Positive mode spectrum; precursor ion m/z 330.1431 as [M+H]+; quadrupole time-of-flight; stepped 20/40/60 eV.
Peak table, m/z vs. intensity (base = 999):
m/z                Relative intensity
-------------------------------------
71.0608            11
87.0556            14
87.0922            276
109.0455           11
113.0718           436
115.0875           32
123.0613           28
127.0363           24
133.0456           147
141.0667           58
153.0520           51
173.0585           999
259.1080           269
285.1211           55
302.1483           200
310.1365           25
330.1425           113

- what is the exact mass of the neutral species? 329.1351
- Precursor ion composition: C15H19F3N3O2+
- Which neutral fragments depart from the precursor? CO (carbon monoxide) to 302.1483
- Based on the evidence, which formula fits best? C15H18F3N3O2
- Double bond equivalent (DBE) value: 7
- Functional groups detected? lactam, urea, benzene ring, piperazine, trifluoromethyl
- Best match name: 2-methyl-N-{[2-methyl-4-(trifluoromethyl)phenyl]methyl}-3-oxopiperazine-1-carboxamide
- Resolved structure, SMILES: Cc1cc(C(F)(F)F)ccc1CNC(=O)N1CCNC(=O)C1C
